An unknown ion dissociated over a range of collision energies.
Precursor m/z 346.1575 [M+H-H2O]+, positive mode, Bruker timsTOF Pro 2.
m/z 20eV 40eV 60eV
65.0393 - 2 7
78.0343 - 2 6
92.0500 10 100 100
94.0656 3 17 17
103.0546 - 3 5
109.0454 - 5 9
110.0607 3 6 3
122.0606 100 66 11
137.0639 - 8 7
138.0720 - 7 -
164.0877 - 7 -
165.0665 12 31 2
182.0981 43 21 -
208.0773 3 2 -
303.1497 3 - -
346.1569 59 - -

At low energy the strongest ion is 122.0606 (C7H8NO+), but at high energy 92.0500 (C6H6N+) outgrows it.
- Label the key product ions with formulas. 182.0981 C10H16NS+, 122.0606 C7H8NO+, 94.0656 C6H8N+, 92.0500 C6H6N+
- Neutral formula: C18H25N3O3S
- Top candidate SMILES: O=C(CN1CCN(C(=O)C2CC2c2ccsc2)CC1)N1CCOCC1
